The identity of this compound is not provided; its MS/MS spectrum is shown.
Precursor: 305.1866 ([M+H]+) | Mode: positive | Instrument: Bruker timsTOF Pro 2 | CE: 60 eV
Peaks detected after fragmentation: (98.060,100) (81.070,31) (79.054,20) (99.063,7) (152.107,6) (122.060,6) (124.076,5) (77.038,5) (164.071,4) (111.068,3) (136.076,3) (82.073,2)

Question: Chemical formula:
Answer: C17H24N2O3
Question: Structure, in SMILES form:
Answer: COc1cc(NCCNC(=O)C2CC=CCC2)cc(OC)c1
